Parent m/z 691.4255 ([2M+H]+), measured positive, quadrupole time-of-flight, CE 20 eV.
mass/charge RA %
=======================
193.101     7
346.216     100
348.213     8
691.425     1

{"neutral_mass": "345.2086", "formula": "C16H31N3O3S", "precursor_ion": "C32H63N6O6S2+", "smiles": "CC1CN(S(C)(=O)=O)CCC1NC(=O)NC1CCCCCCC1"}
